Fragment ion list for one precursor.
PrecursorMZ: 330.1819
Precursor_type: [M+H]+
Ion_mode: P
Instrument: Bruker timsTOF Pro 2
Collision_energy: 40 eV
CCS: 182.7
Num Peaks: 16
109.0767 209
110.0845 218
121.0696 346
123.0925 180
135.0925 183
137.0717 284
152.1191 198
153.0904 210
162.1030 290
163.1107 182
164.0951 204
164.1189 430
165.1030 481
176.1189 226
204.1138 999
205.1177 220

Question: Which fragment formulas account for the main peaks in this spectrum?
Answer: 204.1138 C11H14N3O+, 165.1030 C9H13N2O+, 164.1189 C9H14N3+
Question: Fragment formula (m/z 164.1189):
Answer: C9H14N3+
Question: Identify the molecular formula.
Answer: C18H23N3O3
Question: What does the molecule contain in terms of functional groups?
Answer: amide; benzene ring; imidazole
Question: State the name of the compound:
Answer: N-[(2S,3S)-2-(1-ethyl-1H-imidazol-2-yl)oxolan-3-yl]-2-(4-methylphenoxy)acetamide
Question: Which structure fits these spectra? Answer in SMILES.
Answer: CCn1ccnc1C1OCCC1NC(=O)COc1ccc(C)cc1
